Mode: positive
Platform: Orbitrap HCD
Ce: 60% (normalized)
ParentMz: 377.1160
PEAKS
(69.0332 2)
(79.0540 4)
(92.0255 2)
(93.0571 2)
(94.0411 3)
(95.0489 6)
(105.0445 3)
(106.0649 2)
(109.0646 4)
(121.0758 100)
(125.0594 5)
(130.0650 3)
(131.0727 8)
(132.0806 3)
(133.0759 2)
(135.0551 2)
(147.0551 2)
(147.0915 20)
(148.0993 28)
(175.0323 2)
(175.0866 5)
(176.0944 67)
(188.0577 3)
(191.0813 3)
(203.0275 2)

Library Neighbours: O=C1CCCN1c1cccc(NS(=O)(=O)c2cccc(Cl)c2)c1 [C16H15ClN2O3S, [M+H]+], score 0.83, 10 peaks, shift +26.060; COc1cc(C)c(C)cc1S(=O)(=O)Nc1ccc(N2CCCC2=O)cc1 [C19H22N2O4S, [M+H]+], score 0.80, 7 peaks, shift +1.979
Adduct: [M+H]+
Neutral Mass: 376.1093
Candidate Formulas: C10H24N4O7S2 (+0.2 ppm), C18H20N2O5S (-1.5 ppm), C13H19Cl2FN8 (-1.7 ppm), C13H23F2O8P (-3.0 ppm), C17H23F2O3PS (+3.6 ppm); 69 CHNOPSFCl formulas within 5 ppm
Formula: C18H20N2O5S
Fragments: 176.0944 C10H12N2O+; 148.0993 C9H12N2+; 147.0915 C9H11N2+; 131.0727 C9H9N+; 121.0758 C7H9N2+
Rdbe: 10
Smiles: COc1ccc(OC)c(S(=O)(=O)Nc2cccc(N3CCCC3=O)c2)c1
